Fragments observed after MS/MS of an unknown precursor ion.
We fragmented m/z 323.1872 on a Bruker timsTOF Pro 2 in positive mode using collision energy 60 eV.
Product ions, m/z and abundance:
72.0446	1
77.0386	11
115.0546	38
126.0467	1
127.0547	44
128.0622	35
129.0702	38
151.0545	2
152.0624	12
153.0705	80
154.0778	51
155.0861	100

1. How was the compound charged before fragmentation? [M+H]+
2. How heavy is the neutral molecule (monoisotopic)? 322.1794
3. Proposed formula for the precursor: C19H23N4O+
4. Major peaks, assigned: 155.0861 C12H11+; 154.0778 C12H10+; 153.0705 C12H9+; 152.0624 C12H8+; 129.0702 C10H9+; 128.0622 C10H8+; 127.0547 C10H7+; 77.0386 C6H5+
5. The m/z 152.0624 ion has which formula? C12H8+
6. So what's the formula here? C19H22N4O
7. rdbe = 11
8. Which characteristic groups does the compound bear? amide, secondary amine, benzene ring, pyrazole
9. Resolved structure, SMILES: CC(NC(=O)CNCCn1cccn1)c1cccc2ccccc12
